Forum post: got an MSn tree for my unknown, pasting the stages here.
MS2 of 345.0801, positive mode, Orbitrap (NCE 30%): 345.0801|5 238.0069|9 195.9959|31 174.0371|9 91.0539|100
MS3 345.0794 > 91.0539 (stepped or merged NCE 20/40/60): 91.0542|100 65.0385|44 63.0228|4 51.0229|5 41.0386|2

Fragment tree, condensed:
C18H15ClFN2O2+ -(C11H8ClFN2O2)-> C7H7+
- What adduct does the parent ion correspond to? [M+H]+
- Which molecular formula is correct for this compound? C18H14ClFN2O2
- Elucidated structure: Cc1onc(-c2c(F)cccc2Cl)c1C(=O)NCc1ccccc1
